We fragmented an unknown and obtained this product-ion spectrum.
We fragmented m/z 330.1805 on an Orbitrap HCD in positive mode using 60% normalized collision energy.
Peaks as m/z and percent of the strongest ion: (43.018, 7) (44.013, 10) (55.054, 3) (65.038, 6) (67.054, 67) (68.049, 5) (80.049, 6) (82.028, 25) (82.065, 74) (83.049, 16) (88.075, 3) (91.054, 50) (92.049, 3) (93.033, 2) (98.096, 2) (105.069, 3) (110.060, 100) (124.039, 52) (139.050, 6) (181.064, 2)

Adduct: [M+H]+
Formula: C18H23N3O3
Smiles: O=C(NCc1ccccc1)NCC(c1ccco1)N1CCOCC1
